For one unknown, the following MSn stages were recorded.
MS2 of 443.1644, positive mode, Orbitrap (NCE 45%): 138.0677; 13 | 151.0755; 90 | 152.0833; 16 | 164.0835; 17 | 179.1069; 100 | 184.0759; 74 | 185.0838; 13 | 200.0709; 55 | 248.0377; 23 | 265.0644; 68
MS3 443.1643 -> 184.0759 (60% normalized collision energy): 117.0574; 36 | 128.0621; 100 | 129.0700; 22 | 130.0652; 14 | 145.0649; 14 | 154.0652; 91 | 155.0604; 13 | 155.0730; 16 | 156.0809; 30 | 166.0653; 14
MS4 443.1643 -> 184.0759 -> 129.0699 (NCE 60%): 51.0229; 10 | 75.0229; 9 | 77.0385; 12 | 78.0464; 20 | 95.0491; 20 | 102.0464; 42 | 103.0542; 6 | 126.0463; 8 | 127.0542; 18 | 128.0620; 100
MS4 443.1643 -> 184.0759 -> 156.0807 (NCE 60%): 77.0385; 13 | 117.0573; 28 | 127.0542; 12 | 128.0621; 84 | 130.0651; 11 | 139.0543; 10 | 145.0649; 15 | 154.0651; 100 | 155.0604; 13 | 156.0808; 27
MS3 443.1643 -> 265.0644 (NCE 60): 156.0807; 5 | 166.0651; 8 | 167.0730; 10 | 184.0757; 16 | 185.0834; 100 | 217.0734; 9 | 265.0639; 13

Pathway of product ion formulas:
C23H27N2O5S+ -(C11H17NO4S)-> C12H10NO+ -(C2HNO)-> C10H9+
C23H27N2O5S+ -(C11H17NO4S)-> C12H10NO+ -(CO)-> C11H10N+
C23H27N2O5S+ -(C11H14O2)-> C12H13N2O3S+
- Adduct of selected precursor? [M+H]+
- Determine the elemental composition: C23H26N2O5S
- Structural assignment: COc1ccc(CC(C)NS(=O)(=O)c2cc3c4c(c2)c(C)cc(=O)n4CC3)cc1OC
